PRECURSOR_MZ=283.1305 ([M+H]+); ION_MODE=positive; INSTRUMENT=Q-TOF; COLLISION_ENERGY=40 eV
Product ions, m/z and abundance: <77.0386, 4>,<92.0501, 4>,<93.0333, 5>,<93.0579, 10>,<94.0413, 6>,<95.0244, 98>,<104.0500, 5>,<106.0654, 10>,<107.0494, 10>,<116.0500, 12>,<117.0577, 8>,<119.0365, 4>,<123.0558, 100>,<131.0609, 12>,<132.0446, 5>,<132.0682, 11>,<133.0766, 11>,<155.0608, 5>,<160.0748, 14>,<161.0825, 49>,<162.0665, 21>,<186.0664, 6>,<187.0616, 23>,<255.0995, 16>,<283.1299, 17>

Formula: C14H14N6O
Diagnostic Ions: 77.0386 = phenyl
Rdbe: 11
Smiles: CCn1cc(C(=O)Nc2ccc(-n3ccnn3)cc2)cn1
